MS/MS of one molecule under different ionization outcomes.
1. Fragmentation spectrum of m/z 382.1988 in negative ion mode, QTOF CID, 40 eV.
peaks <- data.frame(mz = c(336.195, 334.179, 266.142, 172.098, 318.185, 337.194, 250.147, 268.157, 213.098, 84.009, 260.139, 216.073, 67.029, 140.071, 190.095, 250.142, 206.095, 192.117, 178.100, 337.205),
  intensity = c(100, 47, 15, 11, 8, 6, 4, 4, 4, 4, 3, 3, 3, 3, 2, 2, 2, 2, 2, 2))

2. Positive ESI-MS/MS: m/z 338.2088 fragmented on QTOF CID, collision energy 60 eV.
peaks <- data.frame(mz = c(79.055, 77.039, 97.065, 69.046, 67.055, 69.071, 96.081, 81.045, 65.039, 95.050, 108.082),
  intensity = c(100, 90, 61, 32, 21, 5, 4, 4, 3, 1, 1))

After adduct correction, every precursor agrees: 337.2006 from 382.1988 as [M+HCOO]-; 337.2015 from 338.2088 as [M+H]+.
FORMULA: C17H27N3O4
FRAGMENTS: from the [M+H]+ precursor, 97.065 C6H9O+; 79.055 C6H7+; 77.039 C6H5+; 69.046 C3H5N2+; 67.055 C5H7+
NAME: rac-N-[(1R,2R)-2-hydroxy-4-[(1H-pyrazol-1-yl)methyl]cyclopentyl]-4-(methoxymethyl)oxane-4-carboxamide
SMILES: COCC1(C(=O)NC2CC(Cn3cccn3)CC2O)CCOCC1
